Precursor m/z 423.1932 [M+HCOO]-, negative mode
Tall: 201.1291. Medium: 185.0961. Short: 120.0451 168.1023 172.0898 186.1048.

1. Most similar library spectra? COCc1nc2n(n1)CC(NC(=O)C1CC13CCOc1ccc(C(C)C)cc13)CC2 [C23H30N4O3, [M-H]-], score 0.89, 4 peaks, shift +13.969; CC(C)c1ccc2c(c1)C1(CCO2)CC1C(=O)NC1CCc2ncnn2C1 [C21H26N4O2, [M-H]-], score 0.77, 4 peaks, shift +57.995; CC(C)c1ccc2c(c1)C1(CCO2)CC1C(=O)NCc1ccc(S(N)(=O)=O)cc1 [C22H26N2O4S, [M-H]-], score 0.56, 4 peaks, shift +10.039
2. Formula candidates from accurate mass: C23H26N2O3 (+1.7 ppm), C12H29ClF2N6O3 (-2.1 ppm), C21H28F2N2S (+2.3 ppm); 62 CHNOPSFCl formulas within 10 ppm
3. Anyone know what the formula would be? C23H26N2O3
4. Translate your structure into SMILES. CC(C)c1ccc2c(c1)C1(CCO2)CC1C(=O)NCc1cccc(C(N)=O)c1
5. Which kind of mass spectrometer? Bruker timsTOF Pro 2
6. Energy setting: 60 eV
7. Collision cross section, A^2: 204.6
